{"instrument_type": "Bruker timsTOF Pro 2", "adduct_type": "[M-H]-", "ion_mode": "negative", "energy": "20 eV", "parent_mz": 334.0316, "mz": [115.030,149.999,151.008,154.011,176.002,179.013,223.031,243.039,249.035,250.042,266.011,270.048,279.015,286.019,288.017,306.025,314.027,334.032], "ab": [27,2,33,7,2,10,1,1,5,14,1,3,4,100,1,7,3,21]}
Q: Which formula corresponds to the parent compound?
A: C14H8ClF2N5O
Q: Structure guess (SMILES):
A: O=C(Nc1ccc(F)cc1F)c1ccc(-n2cnnn2)cc1Cl
